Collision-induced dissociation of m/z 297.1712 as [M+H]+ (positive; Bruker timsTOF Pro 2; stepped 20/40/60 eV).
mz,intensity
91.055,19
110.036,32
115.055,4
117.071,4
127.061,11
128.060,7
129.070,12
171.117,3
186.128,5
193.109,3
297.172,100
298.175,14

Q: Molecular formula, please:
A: C17H20N4O
Q: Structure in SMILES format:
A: Cn1cnc(C(=O)N2C3CCC2CC(c2ccccc2)C3)n1
